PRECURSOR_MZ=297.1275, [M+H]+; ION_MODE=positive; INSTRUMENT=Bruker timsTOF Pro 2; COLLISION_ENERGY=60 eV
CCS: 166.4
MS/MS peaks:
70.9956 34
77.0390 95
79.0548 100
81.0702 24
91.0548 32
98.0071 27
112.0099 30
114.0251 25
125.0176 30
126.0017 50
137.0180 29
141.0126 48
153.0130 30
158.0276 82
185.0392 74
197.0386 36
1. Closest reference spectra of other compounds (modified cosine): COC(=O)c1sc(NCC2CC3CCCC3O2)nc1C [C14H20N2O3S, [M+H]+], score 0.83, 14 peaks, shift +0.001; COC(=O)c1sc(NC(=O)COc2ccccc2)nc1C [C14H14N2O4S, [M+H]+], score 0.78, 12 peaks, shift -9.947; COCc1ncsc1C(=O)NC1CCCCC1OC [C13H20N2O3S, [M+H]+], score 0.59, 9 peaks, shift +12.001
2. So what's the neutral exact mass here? 296.1195
3. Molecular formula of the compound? C14H20N2O3S
4. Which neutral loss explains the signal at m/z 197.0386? C6H12O
5. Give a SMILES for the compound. COC(=O)c1sc(NCC2CCC(C3CC3)O2)nc1C
6. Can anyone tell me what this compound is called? methyl 2-{[(5-cyclopropyloxolan-2-yl)methyl]amino}-4-methyl-1,3-thiazole-5-carboxylate
